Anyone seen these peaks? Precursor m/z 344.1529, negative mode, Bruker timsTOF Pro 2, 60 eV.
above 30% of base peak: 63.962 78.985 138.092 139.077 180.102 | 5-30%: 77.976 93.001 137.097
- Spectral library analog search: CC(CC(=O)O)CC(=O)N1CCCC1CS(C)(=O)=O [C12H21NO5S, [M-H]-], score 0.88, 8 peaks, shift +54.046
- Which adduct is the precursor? [M-H]-
- Uncharged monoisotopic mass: 345.1610
- Which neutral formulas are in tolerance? C16H27NO5S (-2.4 ppm), C12H20F5N5O (+4.0 ppm), C17H23N5OS (-6.2 ppm), C11H27N3O7S (+9.3 ppm), C14H24FN5O2S (-9.6 ppm); 47 CHNOPSFCl formulas within 10 ppm
- Write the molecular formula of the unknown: C16H27NO5S
- Putative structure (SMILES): CS(=O)(=O)CC1CCCN1C(=O)CC1(CC(=O)O)CCCCC1
